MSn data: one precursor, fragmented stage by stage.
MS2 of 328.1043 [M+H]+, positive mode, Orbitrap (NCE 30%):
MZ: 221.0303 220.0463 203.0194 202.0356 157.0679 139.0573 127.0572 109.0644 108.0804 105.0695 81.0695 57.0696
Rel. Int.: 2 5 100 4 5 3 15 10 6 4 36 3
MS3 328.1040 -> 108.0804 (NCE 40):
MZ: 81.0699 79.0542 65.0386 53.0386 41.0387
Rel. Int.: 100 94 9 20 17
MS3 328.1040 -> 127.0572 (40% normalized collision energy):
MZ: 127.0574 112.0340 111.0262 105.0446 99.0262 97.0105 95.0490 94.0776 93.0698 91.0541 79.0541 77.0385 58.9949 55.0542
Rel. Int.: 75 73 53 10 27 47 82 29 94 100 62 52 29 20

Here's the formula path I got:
C15H22NO3S2+ -(C8H12O3S2)-> C7H10N+
C15H22NO3S2+ -(C8H11NO3S)-> C7H11S+
FORMULA	C15H21NO3S2
SMILES	CC(C)(C)c1ccc(S(=O)(=O)NC(=O)C2CC=CCC2)s1
